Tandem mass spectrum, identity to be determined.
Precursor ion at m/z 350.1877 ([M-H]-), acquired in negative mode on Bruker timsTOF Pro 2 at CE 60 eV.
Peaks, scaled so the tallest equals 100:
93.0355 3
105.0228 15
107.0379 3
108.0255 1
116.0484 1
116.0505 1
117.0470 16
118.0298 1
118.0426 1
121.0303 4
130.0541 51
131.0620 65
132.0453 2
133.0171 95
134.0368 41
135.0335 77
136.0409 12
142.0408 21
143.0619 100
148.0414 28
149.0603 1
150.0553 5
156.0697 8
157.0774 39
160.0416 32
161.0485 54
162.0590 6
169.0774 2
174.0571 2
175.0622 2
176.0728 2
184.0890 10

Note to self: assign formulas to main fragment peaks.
161.0485 C9H7NO2-, 157.0774 C10H9N2-, 148.0414 C8H6NO2-, 143.0619 C9H7N2-, 142.0408 C8H4N3-, 131.0620 C8H7N2-, 130.0541 C8H6N2-, 117.0470 C7H5N2-
m/z 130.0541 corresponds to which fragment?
C8H6N2-
Which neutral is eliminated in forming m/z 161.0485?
C12H17N2
Neutral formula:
C21H25N3O2
Best-matching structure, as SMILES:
CCOc1ccc(CN2CCCC2c2nc3ccccc3[nH]2)cc1OC
